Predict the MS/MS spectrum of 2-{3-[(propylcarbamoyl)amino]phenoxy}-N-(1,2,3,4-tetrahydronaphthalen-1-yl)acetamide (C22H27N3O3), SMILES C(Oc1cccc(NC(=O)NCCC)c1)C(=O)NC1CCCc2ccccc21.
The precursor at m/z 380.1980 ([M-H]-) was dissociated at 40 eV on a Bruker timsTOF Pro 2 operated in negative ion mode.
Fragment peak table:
107.063	677
108.046	999
133.039	32
134.026	47
147.056	22
148.039	64
165.066	22
235.122	25
237.138	59
295.142	25
Ion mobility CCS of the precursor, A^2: 192.1
